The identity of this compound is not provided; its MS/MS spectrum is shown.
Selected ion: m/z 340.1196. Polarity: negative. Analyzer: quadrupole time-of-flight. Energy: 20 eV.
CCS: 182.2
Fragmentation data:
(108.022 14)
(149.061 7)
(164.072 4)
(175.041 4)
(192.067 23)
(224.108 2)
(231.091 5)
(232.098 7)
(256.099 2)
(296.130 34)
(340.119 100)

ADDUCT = [M-H]-
FORMULA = C19H19NO5
SMILES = CC1Oc2ccccc2OC1C(=O)NCCc1cccc(C(=O)O)c1
NAME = 3-{2-[(3-methyl-2,3-dihydro-1,4-benzodioxin-2-yl)formamido]ethyl}benzoic acid
